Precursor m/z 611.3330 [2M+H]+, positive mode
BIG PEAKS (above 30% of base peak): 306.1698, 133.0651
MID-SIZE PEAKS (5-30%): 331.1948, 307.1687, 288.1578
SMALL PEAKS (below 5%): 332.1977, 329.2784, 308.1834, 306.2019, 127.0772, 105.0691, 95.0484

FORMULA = C17H23NO4
FRAGMENTS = 306.1698 C17H24NO4+, 288.1578 C17H22NO3+, 133.0651 C9H9O+, 127.0772 C7H11O2+, 105.0691 C8H9+
GROUPS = carboxylic acid; amide; benzene ring
SMILES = Cc1ccc(C)c(C(=O)NCC(C(=O)O)C2CCOCC2)c1
INSTRUMENT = Bruker timsTOF Pro 2
COLLISION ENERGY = stepped 20/40/60 eV
CCS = 245.1
